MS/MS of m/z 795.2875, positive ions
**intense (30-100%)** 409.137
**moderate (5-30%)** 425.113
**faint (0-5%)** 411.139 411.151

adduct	[2M+Na]+
formula	C20H22N2O6
fragments	409.137 C20H22N2NaO6+
instrument	Bruker timsTOF Pro 2
collision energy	stepped 20/40/60 eV
ccs	271.7
